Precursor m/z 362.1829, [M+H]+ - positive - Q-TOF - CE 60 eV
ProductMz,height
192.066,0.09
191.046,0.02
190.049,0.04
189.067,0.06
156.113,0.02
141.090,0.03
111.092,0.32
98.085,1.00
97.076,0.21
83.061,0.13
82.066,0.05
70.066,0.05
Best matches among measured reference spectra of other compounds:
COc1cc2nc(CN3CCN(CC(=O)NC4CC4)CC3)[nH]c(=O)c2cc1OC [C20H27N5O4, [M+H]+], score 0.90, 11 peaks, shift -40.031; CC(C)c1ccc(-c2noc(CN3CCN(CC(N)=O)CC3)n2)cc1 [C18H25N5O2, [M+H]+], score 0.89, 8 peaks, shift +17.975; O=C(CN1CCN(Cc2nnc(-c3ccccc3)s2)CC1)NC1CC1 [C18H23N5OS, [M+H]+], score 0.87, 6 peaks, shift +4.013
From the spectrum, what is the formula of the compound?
C17H23N5O4
Assign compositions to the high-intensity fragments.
190.049 C10H8NO3+; 189.067 C10H9N2O2+; 111.092 C6H11N2+; 98.085 C5H10N2+; 97.076 C5H9N2+; 83.061 C4H7N2+; 82.066 C5H8N+; 70.066 C4H8N+
Please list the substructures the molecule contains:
amide, methoxy, tertiary amine, benzene ring, piperazine, pyrimidine
Predicted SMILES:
COc1cc2nc(CN3CCN(CC(N)=O)CC3)[nH]c(=O)c2cc1OC
